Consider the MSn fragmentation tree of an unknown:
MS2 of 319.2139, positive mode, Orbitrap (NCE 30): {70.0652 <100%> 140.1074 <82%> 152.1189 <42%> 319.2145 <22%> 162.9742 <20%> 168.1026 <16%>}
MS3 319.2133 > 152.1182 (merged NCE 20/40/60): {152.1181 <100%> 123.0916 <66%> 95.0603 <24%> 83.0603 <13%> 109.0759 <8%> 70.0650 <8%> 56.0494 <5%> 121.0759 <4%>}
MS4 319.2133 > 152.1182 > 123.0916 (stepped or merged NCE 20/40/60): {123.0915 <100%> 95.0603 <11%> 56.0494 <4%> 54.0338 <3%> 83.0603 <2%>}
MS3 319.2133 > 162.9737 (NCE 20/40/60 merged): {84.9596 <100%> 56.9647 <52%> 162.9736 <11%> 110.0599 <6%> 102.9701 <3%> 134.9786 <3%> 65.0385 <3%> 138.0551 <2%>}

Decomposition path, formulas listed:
C17H27N4O2+ -(C9H13NO2)-> C8H14N3+ -(CH3N)-> C7H11N2+
1. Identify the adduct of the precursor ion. [M+H]+
2. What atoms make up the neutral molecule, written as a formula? C17H26N4O2
3. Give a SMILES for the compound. CCCC(=O)N1CCCC1C(=O)N1CCC(c2nccn2C)C1
